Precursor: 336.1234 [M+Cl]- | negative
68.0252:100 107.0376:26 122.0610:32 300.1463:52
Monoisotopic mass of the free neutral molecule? 301.1539
Formula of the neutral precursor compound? C15H19N5O2
Structural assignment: COc1cccc(NC(=O)N2CCCC2Cn2cncn2)c1
MS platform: Orbitrap ID-X, MSn scans merged into one pseudo-MS2
Which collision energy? stepped or merged NCE 15/20/40/60
